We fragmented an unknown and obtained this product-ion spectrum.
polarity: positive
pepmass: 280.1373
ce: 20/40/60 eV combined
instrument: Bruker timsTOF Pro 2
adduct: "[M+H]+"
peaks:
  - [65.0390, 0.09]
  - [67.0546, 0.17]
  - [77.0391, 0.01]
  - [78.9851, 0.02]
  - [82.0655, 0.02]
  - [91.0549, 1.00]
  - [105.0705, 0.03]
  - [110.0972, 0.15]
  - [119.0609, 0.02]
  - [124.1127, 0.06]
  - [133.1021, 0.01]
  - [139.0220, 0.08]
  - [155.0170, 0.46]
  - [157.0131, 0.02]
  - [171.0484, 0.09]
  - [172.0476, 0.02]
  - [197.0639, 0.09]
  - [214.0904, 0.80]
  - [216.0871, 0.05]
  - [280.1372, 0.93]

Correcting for [M+H]+, the parent compound comes out at 280.1373 - 1.0073 = 279.1300 Da.
formula_candidates=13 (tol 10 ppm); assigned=C15H21NO2S; error=+2.6 ppm; rdbe=6
Fragments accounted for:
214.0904 C10H16NO2S+, loss of C5H6
155.0170 C7H7O2S+, loss of C8H15N
110.0972 C7H12N+, loss of C8H10O2S
91.0549 C7H7+, loss of C8H15NO2S
67.0546 C5H7+, loss of C10H15NO2S
In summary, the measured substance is Cc1ccc(S(=O)(=O)CC(C)NC2CC=CC2)cc1, of composition C15H21NO2S.
